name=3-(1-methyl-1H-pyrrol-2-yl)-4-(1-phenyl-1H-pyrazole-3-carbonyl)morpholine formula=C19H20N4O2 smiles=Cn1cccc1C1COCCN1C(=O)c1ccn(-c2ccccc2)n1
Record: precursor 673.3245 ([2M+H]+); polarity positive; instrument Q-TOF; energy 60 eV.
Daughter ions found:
m/z (Th),Rel. Int.,assignment
124.0760,0.053,C7H10NO+
170.0721,0.161,C10H8N3+
171.0560,0.184,C10H7N2O+
214.0980,1.000,C12H12N3O+
CCS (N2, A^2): 256.5
